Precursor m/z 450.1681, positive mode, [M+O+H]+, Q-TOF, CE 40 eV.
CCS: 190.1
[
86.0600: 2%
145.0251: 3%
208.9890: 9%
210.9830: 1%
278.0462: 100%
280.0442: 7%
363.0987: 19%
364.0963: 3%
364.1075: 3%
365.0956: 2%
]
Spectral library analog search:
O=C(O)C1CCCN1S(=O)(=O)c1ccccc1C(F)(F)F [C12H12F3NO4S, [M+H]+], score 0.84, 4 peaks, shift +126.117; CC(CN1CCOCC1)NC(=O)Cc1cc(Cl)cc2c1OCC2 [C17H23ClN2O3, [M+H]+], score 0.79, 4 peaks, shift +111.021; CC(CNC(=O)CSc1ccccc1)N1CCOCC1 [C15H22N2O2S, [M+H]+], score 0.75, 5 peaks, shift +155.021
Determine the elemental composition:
C19H26F3N3O3S
Assigned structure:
C1CCN(CC(C)NC(=O)C2CCCN2S(=O)(=O)c2ccccc2C(F)(F)F)C1
